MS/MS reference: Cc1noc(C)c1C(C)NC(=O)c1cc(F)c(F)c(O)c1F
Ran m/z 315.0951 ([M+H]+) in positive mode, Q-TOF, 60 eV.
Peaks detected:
Major [> 30 %]: 82.0654, 119.0111, 147.0056, 175.0005 | Moderate [5–30 %]: 67.0419, 68.9950, 75.0044, 77.0391, 80.0500, 81.0576, 99.0044, 161.0215, 174.0167 | Minor [≤ 5 %]: 79.0543, 92.9948, 94.0659, 126.0170, 230.0407
Ion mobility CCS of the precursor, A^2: 169.0
